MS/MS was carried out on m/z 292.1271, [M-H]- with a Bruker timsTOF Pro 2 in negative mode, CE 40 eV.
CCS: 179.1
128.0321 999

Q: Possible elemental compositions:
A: C15H17F2N3O (+1.4 ppm), C11H24N3O2PS (+5.8 ppm), C9H19F4N3O3 (-6.4 ppm), C8H14F3N9 (+6.7 ppm); 19 CHNOPSFCl formulas within 10 ppm
Q: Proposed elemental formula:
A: C15H17F2N3O
Q: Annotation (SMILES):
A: Cn1nc(C)c(CCC(=O)Nc2ccc(F)c(F)c2)c1C
Q: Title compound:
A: N-(3,4-difluorophenyl)-3-(1,3,5-trimethyl-1H-pyrazol-4-yl)propanamide
